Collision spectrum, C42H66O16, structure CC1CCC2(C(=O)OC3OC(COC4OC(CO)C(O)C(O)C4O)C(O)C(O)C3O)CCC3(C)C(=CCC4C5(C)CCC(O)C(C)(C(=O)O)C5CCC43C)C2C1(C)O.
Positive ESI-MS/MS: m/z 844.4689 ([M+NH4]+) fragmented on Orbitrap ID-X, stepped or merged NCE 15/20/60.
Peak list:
strong (>30%): 85.028 [C4H5O2+] 145.049 [C6H9O4+] 163.060 [C6H11O5+] 439.321 [C29H43O3+] 457.331 [C29H45O4+] 485.326 [C30H45O5+]
medium (5-30%): 119.085 [C9H11+] 421.311 [C29H41O2+]
